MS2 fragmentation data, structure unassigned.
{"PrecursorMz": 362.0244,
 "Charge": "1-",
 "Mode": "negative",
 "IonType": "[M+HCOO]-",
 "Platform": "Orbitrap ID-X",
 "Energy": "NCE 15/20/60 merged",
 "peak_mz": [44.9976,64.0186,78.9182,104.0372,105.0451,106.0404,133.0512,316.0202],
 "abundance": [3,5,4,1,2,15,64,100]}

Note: [M+HCOO]- assumed; M = 362.0244 - 44.9982 = 317.0262 Da.
The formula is C13H12BrN5 (-4.4 ppm, RDBE 10).
So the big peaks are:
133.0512 C6H5N4-, loss of C8H8BrNO2
78.9182 Br-, loss of C14H13N5O2; bromide
Product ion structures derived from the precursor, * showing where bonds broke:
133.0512 *c1ccc2nnc(C)n2n1
Annotation: N(Cc1ccc(Br)cc1)c1ccc2nnc(C)n2n1, C13H12BrN5
